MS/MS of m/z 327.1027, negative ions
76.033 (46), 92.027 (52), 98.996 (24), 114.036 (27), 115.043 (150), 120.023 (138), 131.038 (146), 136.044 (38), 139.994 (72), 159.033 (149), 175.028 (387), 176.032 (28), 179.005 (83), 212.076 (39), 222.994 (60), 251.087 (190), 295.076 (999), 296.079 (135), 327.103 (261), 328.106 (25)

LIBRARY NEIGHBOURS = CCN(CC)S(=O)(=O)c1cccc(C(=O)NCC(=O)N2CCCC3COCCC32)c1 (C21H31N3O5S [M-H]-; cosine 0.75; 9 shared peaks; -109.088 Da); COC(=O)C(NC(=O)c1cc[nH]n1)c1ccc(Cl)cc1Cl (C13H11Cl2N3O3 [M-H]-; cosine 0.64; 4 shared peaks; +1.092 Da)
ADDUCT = [M-H]-
NEUTRAL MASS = 328.1093
FORMULA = C14H20N2O5S
PRECURSOR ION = C14H19N2O5S-
FRAGMENTS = 295.076 C13H15N2O4S-, 251.087 C12H15N2O2S-, 175.028 C9H5NO3-, 131.038 C8H5NO-, 115.043 C8H5N-
SMILES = O=C(NCC(=O)OC)c1ccc(S(=O)(=O)N(CC)CC)cc1
INSTRUMENT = Bruker timsTOF Pro 2
COLLISION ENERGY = stepped 20/40/60 eV
CCS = 182.6
